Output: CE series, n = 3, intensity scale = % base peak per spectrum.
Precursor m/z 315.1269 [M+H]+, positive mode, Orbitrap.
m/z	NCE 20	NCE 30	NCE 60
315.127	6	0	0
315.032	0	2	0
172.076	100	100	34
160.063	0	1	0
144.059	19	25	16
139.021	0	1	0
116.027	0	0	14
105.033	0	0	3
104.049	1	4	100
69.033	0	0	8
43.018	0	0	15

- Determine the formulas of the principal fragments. 172.076 C11H10NO+, 144.059 C5H10N3S+, 116.027 C3H6N3S+
- Suggest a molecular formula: C16H18N4OS
- Annotated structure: C(Sc1nnc(C)n1CC)c1nc(-c2ccccc2)oc1C
